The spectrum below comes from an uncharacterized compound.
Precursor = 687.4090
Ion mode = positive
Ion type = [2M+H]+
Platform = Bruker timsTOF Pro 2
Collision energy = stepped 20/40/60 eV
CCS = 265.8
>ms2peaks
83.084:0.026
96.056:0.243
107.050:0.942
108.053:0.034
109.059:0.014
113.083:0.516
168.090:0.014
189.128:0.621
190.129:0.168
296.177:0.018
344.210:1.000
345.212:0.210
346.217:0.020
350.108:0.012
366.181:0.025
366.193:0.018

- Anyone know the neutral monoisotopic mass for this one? 343.2008
- Which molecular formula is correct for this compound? C18H25N5O2
- What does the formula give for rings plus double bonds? 9
- Functional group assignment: urea, benzene ring
- Which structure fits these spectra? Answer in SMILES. c1cc(CNC(=O)NC(C)c2nc[nH]n2)ccc1OC1CCCCC1
